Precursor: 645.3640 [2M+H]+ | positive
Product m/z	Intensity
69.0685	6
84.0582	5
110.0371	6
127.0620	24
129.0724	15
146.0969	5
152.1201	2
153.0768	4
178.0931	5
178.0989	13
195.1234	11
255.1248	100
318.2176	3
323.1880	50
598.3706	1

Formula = C19H22N4O
Fragments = 323.1880 C19H23N4O+; 255.1248 C14H15N4O+; 195.1234 C9H15N4O+; 178.0989 C9H12N3O+; 153.0768 C6H9N4O+; 146.0969 C10H12N+; 69.0685 C5H9+
Smiles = CC(C1CC1)n1cc(NC(=O)N2C3CCC2c2ccccc23)cn1
Name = N-[1-(1-cyclopropylethyl)-1H-pyrazol-4-yl]-11-azatricyclo[6.2.1.0,2,7]undeca-2,4,6-triene-11-carboxamide
Instrument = Bruker timsTOF Pro 2
Collision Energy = 40 eV
Ccs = 252.8
